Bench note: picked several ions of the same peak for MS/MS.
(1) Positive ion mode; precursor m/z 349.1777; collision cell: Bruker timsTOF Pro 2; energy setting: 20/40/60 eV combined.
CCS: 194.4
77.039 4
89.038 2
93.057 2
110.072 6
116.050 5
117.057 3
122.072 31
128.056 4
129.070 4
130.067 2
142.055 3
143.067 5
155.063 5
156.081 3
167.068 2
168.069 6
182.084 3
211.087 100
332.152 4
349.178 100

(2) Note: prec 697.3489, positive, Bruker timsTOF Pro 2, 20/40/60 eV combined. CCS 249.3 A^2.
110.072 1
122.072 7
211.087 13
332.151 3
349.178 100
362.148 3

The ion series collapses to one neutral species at 348.1704 from 349.1777 as [M+H]+, 348.1708 from 697.3489 as [2M+H]+.
FORMULA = C19H20N6O
FRAGMENTS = from the [2M+H]+ precursor, 349.178 C19H21N6O+; 211.087 C13H11N2O+; 122.072 C6H8N3+
SMILES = O=C(NCc1nnc2n1CCC2)c1cc(C2CC2)nn1-c1ccccc1
NAME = 3-cyclopropyl-1-phenyl-N-({5H,6H,7H-pyrrolo[2,1-c][1,2,4]triazol-3-yl}methyl)-1H-pyrazole-5-carboxamide
